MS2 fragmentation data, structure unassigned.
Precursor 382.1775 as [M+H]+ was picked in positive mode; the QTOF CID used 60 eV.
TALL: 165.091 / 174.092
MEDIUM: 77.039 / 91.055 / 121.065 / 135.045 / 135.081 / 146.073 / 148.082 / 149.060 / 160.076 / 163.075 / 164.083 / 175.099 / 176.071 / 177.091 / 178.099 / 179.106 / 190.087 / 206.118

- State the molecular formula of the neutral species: C21H23N3O4
- Report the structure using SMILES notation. COc1ccc(-c2nc(CN3CCc4cc(OC)c(OC)cc4C3)no2)cc1
- What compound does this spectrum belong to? 6,7-dimethoxy-2-{[5-(4-methoxyphenyl)-1,2,4-oxadiazol-3-yl]methyl}-1,2,3,4-tetrahydroisoquinoline
